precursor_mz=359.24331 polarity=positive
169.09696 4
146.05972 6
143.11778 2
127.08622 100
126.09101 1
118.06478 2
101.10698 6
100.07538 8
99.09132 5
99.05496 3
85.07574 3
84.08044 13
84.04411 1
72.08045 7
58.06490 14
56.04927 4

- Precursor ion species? [M+H]+
- Molecular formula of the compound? C20H30N4O2
- Output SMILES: CC(=O)N1CCCN(C(=O)NCC(c2ccccc2)N2CCCC2)CC1
- Which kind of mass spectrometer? Orbitrap ID-X
- Which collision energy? NCE 60
